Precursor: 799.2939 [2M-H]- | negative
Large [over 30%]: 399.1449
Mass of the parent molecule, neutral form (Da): 400.1511. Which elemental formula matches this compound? C21H19F3N4O. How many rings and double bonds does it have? 13. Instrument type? Bruker timsTOF Pro 2. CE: 40 eV. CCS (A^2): 278.4.
